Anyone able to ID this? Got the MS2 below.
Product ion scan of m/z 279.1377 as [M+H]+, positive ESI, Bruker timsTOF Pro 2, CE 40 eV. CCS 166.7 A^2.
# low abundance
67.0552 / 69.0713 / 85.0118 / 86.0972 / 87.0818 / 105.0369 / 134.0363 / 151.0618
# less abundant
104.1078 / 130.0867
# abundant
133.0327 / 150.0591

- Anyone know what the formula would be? C11H22N2O4S
- Molecular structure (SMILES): CC(C)C(CO)NC(=O)NC1CCCS(=O)(=O)C1
